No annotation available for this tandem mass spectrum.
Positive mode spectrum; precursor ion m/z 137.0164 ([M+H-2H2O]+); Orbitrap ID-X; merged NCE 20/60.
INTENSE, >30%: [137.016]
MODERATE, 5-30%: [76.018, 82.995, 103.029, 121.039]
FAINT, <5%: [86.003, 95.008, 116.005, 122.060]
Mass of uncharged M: 172.0306. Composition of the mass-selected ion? C6H5N2S+. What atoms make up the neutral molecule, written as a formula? C6H8N2O2S. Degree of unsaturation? 4. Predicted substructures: carboxylic acid; thiazole. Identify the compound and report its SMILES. CCNc1scnc1C(=O)O.
